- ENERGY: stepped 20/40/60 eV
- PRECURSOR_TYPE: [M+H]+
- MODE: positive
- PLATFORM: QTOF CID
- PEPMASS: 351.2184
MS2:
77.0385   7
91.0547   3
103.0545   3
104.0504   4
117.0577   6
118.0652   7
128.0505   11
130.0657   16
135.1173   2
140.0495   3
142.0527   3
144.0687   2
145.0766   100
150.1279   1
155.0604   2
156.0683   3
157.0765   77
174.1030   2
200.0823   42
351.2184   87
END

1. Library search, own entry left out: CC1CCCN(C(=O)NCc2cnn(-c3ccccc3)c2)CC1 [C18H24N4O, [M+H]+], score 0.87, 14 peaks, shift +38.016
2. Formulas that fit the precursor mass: C21H26N4O (+1.3 ppm), C11H24F2N10O (+2.5 ppm), C11H27FN10S (-3.9 ppm), C15H31ClN4O3 (+7.6 ppm); 28 CHNOPSFCl formulas within 10 ppm
3. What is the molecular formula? C21H26N4O
4. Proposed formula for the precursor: C21H27N4O+
5. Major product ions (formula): 200.0823 C11H10N3O+, 157.0765 C10H9N2+, 145.0766 C9H9N2+, 130.0657 C9H8N+, 128.0505 C9H6N+
6. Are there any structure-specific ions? 77.0385 = phenyl
7. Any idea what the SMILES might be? O=C(NCc1cnn(-c2ccccc2)c1)NC1CC2CC1C1CCCC21
8. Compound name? 3-[(1-phenyl-1H-pyrazol-4-yl)methyl]-1-{tricyclo[5.2.1.0,2,6]decan-8-yl}urea
